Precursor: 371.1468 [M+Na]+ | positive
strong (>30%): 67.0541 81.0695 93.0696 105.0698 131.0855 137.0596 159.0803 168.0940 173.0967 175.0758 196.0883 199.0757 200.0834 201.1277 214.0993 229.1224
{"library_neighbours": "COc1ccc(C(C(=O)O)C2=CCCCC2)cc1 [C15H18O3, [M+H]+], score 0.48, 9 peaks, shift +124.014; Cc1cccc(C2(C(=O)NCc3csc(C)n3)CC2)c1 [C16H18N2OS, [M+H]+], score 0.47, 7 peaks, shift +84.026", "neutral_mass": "348.1573", "formula": "C19H24O6", "fragments": "214.0993 C14H14O2+, 201.1277 C14H17O+, 159.0803 C11H11O+", "class": "Prenol lipids / Sesquiterpenoids", "groups": "ester; ketone; furan", "smiles": "CC(=O)OC1CCC(C)C2(C)C(OC(C)=O)c3c(C)coc3C(=O)C12", "instrument": "Orbitrap ID-X", "collision_energy": "60% (normalized)"}
